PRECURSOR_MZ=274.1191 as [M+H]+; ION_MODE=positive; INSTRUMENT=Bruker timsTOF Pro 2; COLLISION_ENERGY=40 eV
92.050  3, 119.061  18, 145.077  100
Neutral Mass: 273.1113
Candidate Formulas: C7H21ClN5O2P (-1.2 ppm), C14H15N3O3 (+1.8 ppm), C10H19F3NO2P (+4.7 ppm), C9H15F4N3O2 (+6.5 ppm), C14H18ClF2N (+8.2 ppm); 25 CHNOPSFCl formulas within 10 ppm
Formula: C14H15N3O3
Fragments: 145.077 C9H9N2+; 119.061 C7H7N2+
Smiles: c1ccn2cc(CNC(=O)C3(C(=O)O)CC3)nc2c1C
